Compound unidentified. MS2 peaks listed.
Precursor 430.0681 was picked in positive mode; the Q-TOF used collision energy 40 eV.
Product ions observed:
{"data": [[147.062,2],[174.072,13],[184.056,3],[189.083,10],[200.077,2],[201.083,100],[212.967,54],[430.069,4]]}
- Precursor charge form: [M+H]+
- Enter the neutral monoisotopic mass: 429.0601
- Formula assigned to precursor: C19H18BrFN5O+
- Can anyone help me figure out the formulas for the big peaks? 212.967 C7H6BrN2O+, 201.083 C12H10FN2+, 189.083 C11H10FN2+, 174.072 C11H9FN+
- What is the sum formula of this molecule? C19H17BrFN5O
- Does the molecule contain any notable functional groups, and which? amide, benzene ring, imidazole, pyrazole, aryl fluoride, aryl bromide
- In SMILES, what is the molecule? O=C(c1nn2c(c1Br)CCC2)N1CCc2c(ncn2-c2ccc(F)cc2)C1
